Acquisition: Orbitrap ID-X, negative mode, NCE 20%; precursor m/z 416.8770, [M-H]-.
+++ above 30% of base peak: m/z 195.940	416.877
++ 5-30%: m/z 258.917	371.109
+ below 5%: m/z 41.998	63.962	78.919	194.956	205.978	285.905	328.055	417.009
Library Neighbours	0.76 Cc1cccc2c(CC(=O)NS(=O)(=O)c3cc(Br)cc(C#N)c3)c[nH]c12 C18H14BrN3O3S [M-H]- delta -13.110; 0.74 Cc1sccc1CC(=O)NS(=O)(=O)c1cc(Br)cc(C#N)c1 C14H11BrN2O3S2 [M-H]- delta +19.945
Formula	C13H8BrClN2O3S2
Groups	amide, nitrile, sulfonamide, benzene ring, thiophene, aryl chloride, aryl bromide
Smiles	N#Cc1cc(Br)cc(S(=O)(=O)NC(=O)Cc2ccc(Cl)s2)c1
